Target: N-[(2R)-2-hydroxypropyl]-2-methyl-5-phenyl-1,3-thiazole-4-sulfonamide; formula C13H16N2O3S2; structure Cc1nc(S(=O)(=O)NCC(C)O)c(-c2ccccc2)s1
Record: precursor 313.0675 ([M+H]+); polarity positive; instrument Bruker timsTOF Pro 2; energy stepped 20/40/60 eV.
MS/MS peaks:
mass 89.039 rel 47
mass 121.011 rel 86
mass 133.011 rel 77
mass 152.983 rel 11
mass 164.983 rel 30
mass 168.978 rel 14
mass 174.038 rel 17
mass 180.978 rel 12
mass 189.025 rel 17
mass 194.010 rel 12
mass 195.989 rel 20
mass 196.973 rel 24
mass 231.096 rel 11
mass 238.000 rel 25
mass 295.057 rel 100
mass 313.068 rel 66
